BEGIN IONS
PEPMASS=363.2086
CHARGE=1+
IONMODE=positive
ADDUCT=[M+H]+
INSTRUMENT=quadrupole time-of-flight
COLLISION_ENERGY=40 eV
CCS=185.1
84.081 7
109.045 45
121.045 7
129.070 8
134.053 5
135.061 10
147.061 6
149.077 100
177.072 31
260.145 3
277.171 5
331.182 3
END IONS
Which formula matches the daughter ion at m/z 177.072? C11H10FO+
Name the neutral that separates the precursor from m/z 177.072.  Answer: C9H18N2O2
Diagnostic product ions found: 109.045 = fluorobenzyl; 84.081 = tetrahydropyridinium (piperidine type)
Give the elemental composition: C20H27FN2O3
Substructures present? amide; methoxy; benzene ring; piperidine; aryl fluoride
Compound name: 1-[(4-fluorophenyl)methyl]-N-[1-(3-methoxypropanoyl)piperidin-4-yl]cyclopropane-1-carboxamide
Structure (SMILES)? COCCC(=O)N1CCC(NC(=O)C2(Cc3ccc(F)cc3)CC2)CC1
